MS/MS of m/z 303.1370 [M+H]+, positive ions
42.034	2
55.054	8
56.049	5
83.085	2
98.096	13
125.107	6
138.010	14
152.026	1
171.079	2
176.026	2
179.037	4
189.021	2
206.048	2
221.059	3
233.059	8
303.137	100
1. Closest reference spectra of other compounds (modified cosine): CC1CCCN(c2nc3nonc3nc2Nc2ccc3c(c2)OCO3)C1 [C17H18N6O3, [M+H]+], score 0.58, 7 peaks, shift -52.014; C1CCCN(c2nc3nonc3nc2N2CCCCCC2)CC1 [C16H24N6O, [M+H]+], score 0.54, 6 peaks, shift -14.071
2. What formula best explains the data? C16H19ClN4
3. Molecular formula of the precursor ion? C16H20ClN4+
4. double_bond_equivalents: 9
5. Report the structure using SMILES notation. Cc1nnc(-c2cccc(Cl)c2)nc1N1CCC(C)CC1
6. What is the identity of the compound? 3-(3-chlorophenyl)-6-methyl-5-(4-methylpiperidin-1-yl)-1,2,4-triazine
7. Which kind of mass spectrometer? Orbitrap ID-X
8. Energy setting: merged NCE 20/60
